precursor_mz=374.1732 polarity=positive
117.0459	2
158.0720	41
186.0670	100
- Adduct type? [M+H]+
- what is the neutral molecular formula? C20H19N7O
- Substructure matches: amide, benzene ring
- Inferred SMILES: c1cccc(NC(=O)c2ccc(-c3nnc(C)[nH]3)cc2)c1-c1nc(CC)n[nH]1
- Instrument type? Bruker timsTOF Pro 2
- Which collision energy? 40 eV
- Collision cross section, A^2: 197.8
